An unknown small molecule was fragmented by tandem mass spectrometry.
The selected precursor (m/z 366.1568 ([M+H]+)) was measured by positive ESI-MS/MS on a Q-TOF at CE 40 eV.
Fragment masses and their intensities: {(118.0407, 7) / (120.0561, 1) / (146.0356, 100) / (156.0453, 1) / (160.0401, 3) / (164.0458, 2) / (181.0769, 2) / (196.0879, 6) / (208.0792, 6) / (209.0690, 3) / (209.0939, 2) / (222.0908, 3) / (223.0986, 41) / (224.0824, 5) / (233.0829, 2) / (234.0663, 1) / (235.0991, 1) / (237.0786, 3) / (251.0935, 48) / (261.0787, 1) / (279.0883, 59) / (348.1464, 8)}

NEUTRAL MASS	365.1488
FRAGMENTS	348.1464 C19H18N5O2+; 279.0883 C15H11N4O2+; 251.0935 C14H11N4O+; 223.0986 C13H11N4+; 209.0690 C13H9N2O+; 146.0356 C7H4N3O+; 118.0407 C6H4N3+
FORMULA	C19H19N5O3
SMILES	Cc1ccc(NC(=O)c2cn3cccnc3n2)cc1C(=O)N1CCOCC1
